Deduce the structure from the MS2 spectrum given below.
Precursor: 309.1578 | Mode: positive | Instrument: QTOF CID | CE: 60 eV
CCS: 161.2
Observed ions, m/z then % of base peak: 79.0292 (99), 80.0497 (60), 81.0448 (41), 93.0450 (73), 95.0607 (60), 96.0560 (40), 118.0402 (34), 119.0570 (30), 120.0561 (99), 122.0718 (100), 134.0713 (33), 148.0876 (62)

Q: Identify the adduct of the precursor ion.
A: [M+H]+
Q: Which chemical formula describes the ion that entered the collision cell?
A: C15H17N8+
Q: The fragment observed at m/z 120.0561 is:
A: C6H6N3+
Q: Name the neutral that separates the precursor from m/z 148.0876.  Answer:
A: C7H7N5
Q: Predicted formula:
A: C15H16N8
Q: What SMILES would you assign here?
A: c1cnc(N2CCN(c3cncc(-n4cccn4)n3)CC2)nc1
